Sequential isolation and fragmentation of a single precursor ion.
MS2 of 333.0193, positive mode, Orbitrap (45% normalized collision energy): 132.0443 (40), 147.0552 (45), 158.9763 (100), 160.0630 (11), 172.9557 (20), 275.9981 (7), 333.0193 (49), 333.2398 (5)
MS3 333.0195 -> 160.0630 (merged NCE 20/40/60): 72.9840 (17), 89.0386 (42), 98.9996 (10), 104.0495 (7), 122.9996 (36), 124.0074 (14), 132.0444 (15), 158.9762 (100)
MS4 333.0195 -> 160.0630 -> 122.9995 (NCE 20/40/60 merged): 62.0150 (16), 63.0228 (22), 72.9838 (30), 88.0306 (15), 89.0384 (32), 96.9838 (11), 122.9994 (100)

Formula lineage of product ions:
C16H11Cl2N2O2+ -(C7H3Cl2O)-> C9H8N2O+
adduct: [M+H]+
formula: C16H10Cl2N2O2
smiles: O=C(Cn1cnc2ccccc2c1=O)c1ccc(Cl)c(Cl)c1
name: 3-[2-(3,4-dichlorophenyl)-2-oxoethyl]-4(3H)-quinazolinone
